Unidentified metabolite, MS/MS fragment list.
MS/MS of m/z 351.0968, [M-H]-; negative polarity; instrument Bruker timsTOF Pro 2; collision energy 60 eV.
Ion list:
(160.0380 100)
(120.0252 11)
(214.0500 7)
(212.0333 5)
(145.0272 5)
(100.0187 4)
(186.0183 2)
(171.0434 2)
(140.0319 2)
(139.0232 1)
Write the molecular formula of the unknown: C17H15F3N2O3
Structure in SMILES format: O=C(Nc1cccc(C(F)(F)F)c1)C1CC(=O)N(Cc2ccco2)C1
